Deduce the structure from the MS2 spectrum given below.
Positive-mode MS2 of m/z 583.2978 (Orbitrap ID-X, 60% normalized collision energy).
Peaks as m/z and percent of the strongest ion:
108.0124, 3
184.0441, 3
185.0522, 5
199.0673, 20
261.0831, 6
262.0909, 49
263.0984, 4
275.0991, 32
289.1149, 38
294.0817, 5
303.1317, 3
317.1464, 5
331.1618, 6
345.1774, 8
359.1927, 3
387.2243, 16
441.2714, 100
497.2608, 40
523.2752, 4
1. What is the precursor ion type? [M]+
2. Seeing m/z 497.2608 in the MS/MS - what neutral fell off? C4H6O2
3. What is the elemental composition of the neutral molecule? C37H44O4P+
4. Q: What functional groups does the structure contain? ketone; methoxy; benzene ring; long alkyl chain
5. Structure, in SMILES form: COC1=C(OC)C(=O)C(CCCCCCCCCC[P+](c2ccccc2)(c2ccccc2)c2ccccc2)=C(C)C1=O
6. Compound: mitoquinone
